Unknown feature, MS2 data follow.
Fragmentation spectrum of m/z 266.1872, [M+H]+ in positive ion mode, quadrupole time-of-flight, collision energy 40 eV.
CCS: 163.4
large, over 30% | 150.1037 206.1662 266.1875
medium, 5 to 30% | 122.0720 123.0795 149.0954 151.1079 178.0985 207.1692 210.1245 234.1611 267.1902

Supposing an [M+H]+ ion, M works out to 266.1872 - 1.0073 = 265.1799 Da.
Considering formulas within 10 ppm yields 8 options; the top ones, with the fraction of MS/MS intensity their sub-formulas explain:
C7H23N9S +0.8 ppm, 0%
C11H24FN3O3 -0.9 ppm, 0%
C14H23N3O2 +3.4 ppm, 62%
C9H24ClN7 +6.6 ppm, 3%
C7H20FN9O +9.2 ppm, 46%
C14H23N3O2 explains the most fragment signal, so it is taken as the formula (+3.4 ppm, 5 rings plus double bonds).
Peak-by-peak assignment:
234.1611 C13H20N3O+, loss of methanol (CH4O)
210.1245 C10H16N3O2+, loss of butene (C4H8)
206.1662 C12H20N3+, loss of C2H4O2
178.0985 C9H12N3O+, loss of C5H12O
150.1037 C8H12N3+, loss of C6H12O2
122.0720 C6H8N3+, loss of C8H16O2
Fragment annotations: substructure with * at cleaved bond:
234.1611 *C(=O)C1CCc2nnc(CC(C)(C)C)n2CC1
210.1245 *Cc1nnc2n1CCC(C(=O)OC)CC2
206.1662 *C1CCc2nnc(CC(C)(C)C)n2CC1
178.0985 *Cc1nnc2n1CCC(C(*)=O)CC2
Verdict: COC(=O)C1CCc2nnc(CC(C)(C)C)n2CC1 (formula C14H23N3O2).
